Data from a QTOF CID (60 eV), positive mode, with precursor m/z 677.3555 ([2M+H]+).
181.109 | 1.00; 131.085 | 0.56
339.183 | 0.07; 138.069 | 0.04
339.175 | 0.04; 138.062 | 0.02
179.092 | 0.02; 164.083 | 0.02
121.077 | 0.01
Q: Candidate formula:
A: C19H22N4O2
Q: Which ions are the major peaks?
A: 339.183 C19H23N4O2+, 181.109 C8H13N4O+, 131.085 C10H11+
Q: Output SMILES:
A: O=C(C1CCCc2ccccc21)N1CCN(c2ccc(=O)[nH]n2)CC1
Q: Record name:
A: 6-[4-(1,2,3,4-tetrahydronaphthalene-1-carbonyl)piperazin-1-yl]-2,3-dihydropyridazin-3-one
